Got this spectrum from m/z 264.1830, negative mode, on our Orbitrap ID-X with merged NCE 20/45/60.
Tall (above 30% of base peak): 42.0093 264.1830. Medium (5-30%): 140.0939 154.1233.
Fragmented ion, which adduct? [M-H]-
Formula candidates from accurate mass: C13H23N5O (+0.1 ppm), C10H24FN5O2 (-4.2 ppm)
Neutral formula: C13H23N5O
Identify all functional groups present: amide
SMILES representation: CC(CN(C)C(=O)C1CCCC1(C)C)c1nn[nH]n1
